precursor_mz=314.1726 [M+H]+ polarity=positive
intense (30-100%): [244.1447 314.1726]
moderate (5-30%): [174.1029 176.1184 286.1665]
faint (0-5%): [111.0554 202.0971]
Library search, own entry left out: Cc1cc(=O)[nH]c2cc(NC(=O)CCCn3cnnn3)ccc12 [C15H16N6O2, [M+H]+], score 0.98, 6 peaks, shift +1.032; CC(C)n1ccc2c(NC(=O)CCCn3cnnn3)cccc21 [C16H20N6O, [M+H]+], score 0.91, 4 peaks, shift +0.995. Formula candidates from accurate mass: C12H28NO6P (-0.3 ppm), C15H19N7O (+0.7 ppm), C20H21F2N (+3.6 ppm), C13H24N5O2P (-4.6 ppm), C10H19F4N7 (+4.8 ppm); 15 CHNOPSFCl formulas within 5 ppm. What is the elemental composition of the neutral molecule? C15H19N7O. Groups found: amide, benzene ring, imidazole. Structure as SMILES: CC(C)c1nc2ccc(NC(=O)CCCn3cnnn3)cc2[nH]1. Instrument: Orbitrap ID-X. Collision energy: 20% (normalized).
